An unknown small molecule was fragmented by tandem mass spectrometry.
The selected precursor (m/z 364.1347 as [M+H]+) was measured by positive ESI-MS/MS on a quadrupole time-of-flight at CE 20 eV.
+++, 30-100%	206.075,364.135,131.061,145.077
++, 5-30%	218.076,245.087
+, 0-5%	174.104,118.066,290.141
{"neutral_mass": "363.1266", "formula": "C18H17N7S", "groups": "thioether, benzene ring", "smiles": "Cc1ccccc1-c1nnc(SCc2nnnn2-c2ccccc2)n1C"}
